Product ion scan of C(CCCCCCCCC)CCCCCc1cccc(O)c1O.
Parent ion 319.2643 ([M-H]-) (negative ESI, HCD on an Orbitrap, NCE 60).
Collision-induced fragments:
mz = 121.029 122.037 135.045 319.262
rel. int. = 2 100 5 13
assignment = [C7H5O2-] [C7H6O2-] [C8H7O2-] [C21H35O2-]
